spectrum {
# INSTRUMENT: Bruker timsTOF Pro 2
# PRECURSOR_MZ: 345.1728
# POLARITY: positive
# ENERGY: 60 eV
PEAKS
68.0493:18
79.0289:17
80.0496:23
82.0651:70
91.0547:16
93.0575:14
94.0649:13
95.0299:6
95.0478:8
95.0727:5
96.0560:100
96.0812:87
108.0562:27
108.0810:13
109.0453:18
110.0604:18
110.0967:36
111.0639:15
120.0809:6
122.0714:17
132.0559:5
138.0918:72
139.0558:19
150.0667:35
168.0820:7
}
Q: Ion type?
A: [M+H]+
Q: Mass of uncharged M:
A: 344.1649
Q: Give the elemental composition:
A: C18H21FN4O2
Q: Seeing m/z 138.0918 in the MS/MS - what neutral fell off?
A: C10H10FN3O
Q: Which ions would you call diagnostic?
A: 109.0453 = fluorobenzyl
Q: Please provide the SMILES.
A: O=C(Nc1ncccn1)C1CCN(CCOc2ccccc2F)CC1
